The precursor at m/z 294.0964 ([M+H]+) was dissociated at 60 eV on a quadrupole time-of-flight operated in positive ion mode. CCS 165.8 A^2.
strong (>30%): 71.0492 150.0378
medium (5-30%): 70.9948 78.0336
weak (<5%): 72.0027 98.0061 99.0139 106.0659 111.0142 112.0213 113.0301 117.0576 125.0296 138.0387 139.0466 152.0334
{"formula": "C15H16FNO2S", "smiles": "Cc1ccc(OCc2csc(C3CCCO3)n2)cc1F"}
